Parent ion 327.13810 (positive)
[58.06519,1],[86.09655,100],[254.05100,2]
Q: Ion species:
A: [M+H]+
Q: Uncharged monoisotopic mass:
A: 326.1314
Q: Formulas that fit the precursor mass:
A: C23H18O2 (+0.4 ppm), C15H28ClFS2 (+1.0 ppm), C16H18N6S (-1.7 ppm); 26 CHNOPSFCl formulas within 5 ppm
Q: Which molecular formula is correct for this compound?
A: C16H18N6S
Q: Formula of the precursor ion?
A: C16H19N6S+
Q: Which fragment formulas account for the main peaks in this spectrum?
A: 86.09655 C5H12N+
Q: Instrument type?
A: Orbitrap ID-X
Q: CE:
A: NCE 30%
